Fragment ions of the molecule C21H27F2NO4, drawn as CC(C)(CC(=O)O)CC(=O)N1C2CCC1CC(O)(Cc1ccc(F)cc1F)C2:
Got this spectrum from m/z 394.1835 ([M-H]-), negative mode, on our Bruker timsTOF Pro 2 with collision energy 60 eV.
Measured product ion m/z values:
> 79.055, 33
> 93.014, 53
> 97.065, 159
> 107.030, 204
> 113.019, 35
> 114.092, 104
> 127.037, 1000
> 134.039, 33
> 140.072, 68
> 205.106, 26
> 214.101, 294
> 234.111, 29
Ion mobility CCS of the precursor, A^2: 200.6
